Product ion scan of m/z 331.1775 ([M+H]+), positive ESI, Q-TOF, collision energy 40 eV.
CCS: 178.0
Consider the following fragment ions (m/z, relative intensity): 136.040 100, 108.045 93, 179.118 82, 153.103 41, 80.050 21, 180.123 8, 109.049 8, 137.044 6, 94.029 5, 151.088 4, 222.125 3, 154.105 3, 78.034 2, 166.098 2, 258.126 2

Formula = C17H22N4O3
Groups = amide, piperidine
Smiles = CCc1nnc(C2CCCN(C(=O)c3ncoc3C3CC3)C2C)o1
